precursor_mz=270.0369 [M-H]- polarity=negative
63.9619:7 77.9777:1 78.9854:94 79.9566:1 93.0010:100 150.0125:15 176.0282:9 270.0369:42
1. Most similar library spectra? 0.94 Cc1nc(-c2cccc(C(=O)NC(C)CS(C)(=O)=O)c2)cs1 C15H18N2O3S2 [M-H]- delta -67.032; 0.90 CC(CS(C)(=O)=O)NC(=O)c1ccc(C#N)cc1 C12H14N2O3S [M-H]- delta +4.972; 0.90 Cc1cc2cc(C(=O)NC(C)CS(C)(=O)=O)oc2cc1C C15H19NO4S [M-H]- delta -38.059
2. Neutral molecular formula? C10H13N3O2S2
3. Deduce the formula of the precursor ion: C10H12N3O2S2-
4. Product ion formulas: 176.0282 C8H6N3S-; 150.0125 C6H4N3S-; 93.0010 C2H5O2S-; 78.9854 CH3O2S-; 63.9619 O2S-
5. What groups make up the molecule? sulfone; thiophene; pyrimidine
6. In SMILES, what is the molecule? n1cnc2ccsc2c1NC(C)CS(C)(=O)=O
7. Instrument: Orbitrap ID-X
8. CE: NCE 20%
